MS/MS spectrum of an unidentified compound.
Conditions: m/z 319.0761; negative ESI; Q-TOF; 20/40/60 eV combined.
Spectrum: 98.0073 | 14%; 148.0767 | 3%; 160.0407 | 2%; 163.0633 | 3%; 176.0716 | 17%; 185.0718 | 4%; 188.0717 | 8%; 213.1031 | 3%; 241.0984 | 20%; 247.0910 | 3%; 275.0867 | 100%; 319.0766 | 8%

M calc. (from [M-H]-): 319.0761 + 1.0073 = 320.0834 Da
Entry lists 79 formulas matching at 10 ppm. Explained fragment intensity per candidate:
C7H18ClFN6O3S 0.0 ppm, 100%
C15H16N2O4S +0.9 ppm, 100%
C9H17N6O3PS +4.2 ppm, 100%
Result: C15H16N2O4S (+0.9 ppm, RDBE 9). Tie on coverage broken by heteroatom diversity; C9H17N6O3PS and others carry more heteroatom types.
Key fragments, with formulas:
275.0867 C14H15N2O2S-, loss of carbon dioxide (CO2)
188.0717 C11H10NO2-, loss of C4H5NO2S
176.0716 C10H10NO2-, loss of C5H5NO2S
163.0633 C9H9NO2-, loss of C6H6NO2S
148.0767 C9H10NO-, loss of C6H5NO3S
98.0073 C4H4NS-, loss of C11H11NO4
In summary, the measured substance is Cc1csc(C2CCCCN2C(=O)c2cc(C(=O)O)co2)n1, of composition C15H16N2O4S.
